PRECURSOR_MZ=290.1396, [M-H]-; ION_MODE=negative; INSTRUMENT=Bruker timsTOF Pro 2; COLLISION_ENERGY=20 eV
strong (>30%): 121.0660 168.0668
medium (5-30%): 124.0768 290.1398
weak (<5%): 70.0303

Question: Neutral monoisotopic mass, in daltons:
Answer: 291.1471
Question: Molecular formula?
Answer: C16H21NO4
Question: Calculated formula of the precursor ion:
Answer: C16H20NO4-
Question: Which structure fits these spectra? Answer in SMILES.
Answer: Cc1cccc(OCCC(=O)N2CCC(C(=O)O)C2)c1C
